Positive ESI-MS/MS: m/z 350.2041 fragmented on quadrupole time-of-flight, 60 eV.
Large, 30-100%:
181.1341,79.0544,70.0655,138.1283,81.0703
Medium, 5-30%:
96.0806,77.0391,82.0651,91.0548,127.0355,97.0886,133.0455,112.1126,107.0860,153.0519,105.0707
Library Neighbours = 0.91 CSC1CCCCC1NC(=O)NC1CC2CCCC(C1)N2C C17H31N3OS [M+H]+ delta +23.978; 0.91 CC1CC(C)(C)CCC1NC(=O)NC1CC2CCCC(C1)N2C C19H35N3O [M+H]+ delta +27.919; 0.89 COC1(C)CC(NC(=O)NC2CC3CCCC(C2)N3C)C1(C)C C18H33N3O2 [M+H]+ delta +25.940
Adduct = [M+H]+
Formula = C19H25F2N3O
Precursor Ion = C19H26F2N3O+
Groups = tertiary amine, urea, benzene ring, piperidine, aryl fluoride
Smiles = C1C(NC(=O)NC2CC2c2cccc(F)c2F)CC2CCCC1N2C
